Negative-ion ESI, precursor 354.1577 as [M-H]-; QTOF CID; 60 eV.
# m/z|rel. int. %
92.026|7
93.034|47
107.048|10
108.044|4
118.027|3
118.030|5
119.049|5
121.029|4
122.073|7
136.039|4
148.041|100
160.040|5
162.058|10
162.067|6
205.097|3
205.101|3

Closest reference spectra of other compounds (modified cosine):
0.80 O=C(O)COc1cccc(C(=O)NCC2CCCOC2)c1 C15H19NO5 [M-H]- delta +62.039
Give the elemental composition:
C18H21N5O3
Structural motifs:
amide; phenol; urea; benzene ring; piperazine; pyrimidine
Inferred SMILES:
CCc1ncc(NC(=O)N2CCN(C(=O)c3cccc(O)c3)CC2)cn1
